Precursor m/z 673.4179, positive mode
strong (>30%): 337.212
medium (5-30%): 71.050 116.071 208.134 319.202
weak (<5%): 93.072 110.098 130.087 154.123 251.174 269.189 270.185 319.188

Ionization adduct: [2M+H]+
Which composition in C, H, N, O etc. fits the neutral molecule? C18H28N2O4
Precursor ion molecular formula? C36H57N4O8+
Major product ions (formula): 337.212 C18H29N2O4+; 319.202 C18H27N2O3+; 208.134 C12H18NO2+; 116.071 C5H10NO2+; 71.050 C4H7O+
What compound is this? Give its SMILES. O=C(NC1CCC2(CC1)CN(C(=O)C1CC1)CCO2)C1CCCO1
What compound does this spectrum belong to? N-{4-cyclopropanecarbonyl-1-oxa-4-azaspiro[5.5]undecan-9-yl}oxolane-2-carboxamide
Which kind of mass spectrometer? Bruker timsTOF Pro 2
CE: 20/40/60 eV combined
CCS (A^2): 269.4
